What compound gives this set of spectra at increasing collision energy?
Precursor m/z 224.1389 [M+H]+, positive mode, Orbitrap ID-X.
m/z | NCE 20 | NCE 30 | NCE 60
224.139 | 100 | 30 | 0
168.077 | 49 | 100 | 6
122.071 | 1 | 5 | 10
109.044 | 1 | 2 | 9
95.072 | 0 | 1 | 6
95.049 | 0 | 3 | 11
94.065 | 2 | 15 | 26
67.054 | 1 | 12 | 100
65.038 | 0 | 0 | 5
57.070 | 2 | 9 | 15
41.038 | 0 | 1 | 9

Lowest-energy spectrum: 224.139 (C11H18N3O2+) on top. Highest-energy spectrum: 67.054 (C5H7+) on top.
Main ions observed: 168.077 C7H10N3O2+, 122.071 C6H8N3+, 67.054 C5H7+, 57.070 C4H9+. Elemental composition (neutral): C11H17N3O2. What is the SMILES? c12c(nnn1CC(C)C)CCC(C(=O)O)C2.
